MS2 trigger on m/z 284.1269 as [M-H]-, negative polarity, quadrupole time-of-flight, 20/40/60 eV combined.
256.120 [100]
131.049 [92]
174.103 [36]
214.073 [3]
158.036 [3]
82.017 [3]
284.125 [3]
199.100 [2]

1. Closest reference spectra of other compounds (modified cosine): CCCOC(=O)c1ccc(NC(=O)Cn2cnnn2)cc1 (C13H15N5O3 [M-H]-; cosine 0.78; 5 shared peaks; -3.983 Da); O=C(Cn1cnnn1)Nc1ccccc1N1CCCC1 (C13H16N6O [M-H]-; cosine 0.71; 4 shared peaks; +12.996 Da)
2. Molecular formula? C13H15N7O
3. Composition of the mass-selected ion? C13H14N7O-
4. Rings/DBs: 10
5. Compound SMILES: CC(C)n1cc2cc(NC(=O)Cn3cnnn3)ccc2n1
